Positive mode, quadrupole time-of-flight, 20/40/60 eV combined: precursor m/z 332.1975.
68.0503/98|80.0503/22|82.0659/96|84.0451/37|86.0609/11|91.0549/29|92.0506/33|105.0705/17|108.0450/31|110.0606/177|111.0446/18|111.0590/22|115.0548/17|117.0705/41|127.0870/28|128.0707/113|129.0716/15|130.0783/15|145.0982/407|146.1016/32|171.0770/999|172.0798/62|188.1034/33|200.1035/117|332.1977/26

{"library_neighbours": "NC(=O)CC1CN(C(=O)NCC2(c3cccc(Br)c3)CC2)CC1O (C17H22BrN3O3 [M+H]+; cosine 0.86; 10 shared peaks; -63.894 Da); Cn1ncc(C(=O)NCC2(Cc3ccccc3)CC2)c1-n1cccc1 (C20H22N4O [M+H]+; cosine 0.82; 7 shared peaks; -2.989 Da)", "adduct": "[M+H]+", "candidate_formulas": "C10H27ClFN7O2 (+1.0 ppm), C18H25N3O3 (+1.9 ppm), C16H27F2N3S (+2.6 ppm), C14H29F3NO2P (+4.3 ppm), C12H26N7O2P (+5.0 ppm); 23 CHNOPSFCl formulas within 10 ppm", "formula": "C18H25N3O3", "fragments": "200.1035 C8H14N3O3+; 171.0770 C7H11N2O3+; 145.0982 C6H13N2O2+; 128.0707 C6H10NO2+; 117.0705 C9H9+; 110.0606 C6H8NO+; 82.0659 C5H8N+; 68.0503 C4H6N+", "groups": "amide; alcohol; urea; benzene ring; pyrrolidine", "smiles": "NC(=O)CC1CN(C(=O)NCCC2(c3ccccc3)CC2)CC1O"}
